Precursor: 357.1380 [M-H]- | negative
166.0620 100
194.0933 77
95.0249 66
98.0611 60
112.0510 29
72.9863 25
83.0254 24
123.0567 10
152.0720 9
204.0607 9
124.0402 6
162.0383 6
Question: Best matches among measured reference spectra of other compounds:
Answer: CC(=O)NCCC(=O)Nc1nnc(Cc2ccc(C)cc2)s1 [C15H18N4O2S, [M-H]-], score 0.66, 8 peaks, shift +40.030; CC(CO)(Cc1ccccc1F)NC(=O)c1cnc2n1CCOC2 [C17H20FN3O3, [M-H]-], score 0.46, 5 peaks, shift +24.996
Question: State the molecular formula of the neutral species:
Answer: C18H22N4O2S
Question: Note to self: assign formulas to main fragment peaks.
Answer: 152.0720 C8H10NO2-, 123.0567 C6H7N2O-, 98.0611 C5H8NO-, 95.0249 C4H3N2O-, 83.0254 C3H3N2O-
Question: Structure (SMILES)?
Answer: Cc1ccc(Cc2nnc(NC(=O)CCNC(=O)C3CCC3)s2)cc1
Question: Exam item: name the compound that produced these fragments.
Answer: 3-(cyclobutylformamido)-N-{5-[(4-methylphenyl)methyl]-1,3,4-thiadiazol-2-yl}propanamide
Question: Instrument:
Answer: Bruker timsTOF Pro 2
Question: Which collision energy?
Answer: 60 eV
Question: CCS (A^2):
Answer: 198.4
